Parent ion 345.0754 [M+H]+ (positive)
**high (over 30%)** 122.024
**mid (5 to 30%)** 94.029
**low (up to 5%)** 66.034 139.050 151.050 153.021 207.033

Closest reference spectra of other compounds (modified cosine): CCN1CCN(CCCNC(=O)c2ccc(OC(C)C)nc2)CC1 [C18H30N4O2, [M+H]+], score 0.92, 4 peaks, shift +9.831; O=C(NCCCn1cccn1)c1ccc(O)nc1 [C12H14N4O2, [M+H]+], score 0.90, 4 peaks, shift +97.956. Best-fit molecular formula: C16H13ClN4O3. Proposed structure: O=C(NCCc1nc(-c2cccc(Cl)c2)no1)c1ccc(O)nc1. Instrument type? Bruker timsTOF Pro 2. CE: 40 eV. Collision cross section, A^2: 179.9.
